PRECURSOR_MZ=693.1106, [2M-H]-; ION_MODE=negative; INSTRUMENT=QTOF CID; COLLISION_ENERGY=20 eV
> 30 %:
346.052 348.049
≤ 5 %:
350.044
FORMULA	C14H18ClNO5S
PRECURSOR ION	C28H35Cl2N2O10S2-
